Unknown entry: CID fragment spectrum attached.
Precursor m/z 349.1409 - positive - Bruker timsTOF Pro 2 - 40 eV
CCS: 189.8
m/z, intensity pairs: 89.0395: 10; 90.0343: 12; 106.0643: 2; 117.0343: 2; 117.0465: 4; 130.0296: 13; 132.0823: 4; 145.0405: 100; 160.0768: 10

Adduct [M+H]+ -> M = 349.1409 - 1.0073 = 348.1336 Da
Accurate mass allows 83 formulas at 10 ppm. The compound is C18H16N6O2 (+0.4 ppm, 14 rings plus double bonds).
Working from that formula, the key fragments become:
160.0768 C10H10NO+, loss of C8H7N5O
145.0405 C8H5N2O+, loss of C10H12N4O
130.0296 C8H4NO+, loss of C10H13N5O
90.0343 C6H4N+, loss of C12H13N5O2
89.0395 C7H5+, loss of C11H12N6O2
Which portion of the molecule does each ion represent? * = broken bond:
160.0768 *C1CCN(c2ccccc2)C1=O
130.0296 *CN(C(*)=O)c1ccccc1
90.0343 *N(*)c1ccccc1
All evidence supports C18H16N6O2 with the connectivity O=C(NC1CCN(c2ccccc2)C1=O)c1ccc(-c2nnn[nH]2)cc1.
